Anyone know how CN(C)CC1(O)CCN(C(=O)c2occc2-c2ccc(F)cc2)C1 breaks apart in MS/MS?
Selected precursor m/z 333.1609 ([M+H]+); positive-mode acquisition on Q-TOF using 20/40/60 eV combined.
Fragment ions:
98.0967	6
125.0391	3
133.0455	56
161.0405	12
171.1138	9
189.0355	100
270.0928	8
333.1615	89
Ion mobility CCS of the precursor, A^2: 171.9
